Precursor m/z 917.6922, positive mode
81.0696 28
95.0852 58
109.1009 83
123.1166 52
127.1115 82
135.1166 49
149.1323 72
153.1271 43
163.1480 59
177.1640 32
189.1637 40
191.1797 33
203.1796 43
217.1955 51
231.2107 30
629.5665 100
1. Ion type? [M+H]+
2. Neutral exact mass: 916.6851
3. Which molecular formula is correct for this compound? C51H96O13
4. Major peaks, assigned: 217.1955 C16H25+, 203.1796 C15H23+, 153.1271 C10H17O+, 149.1323 C11H17+, 135.1166 C10H15+, 127.1115 C8H15O+, 123.1166 C9H15+, 109.1009 C8H13+
5. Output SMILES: CC(C)=CCCC(C)(O)CCCC(C)(O)CCCC(C)(O)CCCC(C)(O)CCCC(C)(O)CCCC(C)(O)C(O)CCC(C)=CCCC(C)=CCOC1OC(CO)C(O)C(O)C1O
6. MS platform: Orbitrap ID-X
7. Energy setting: 20% (normalized)
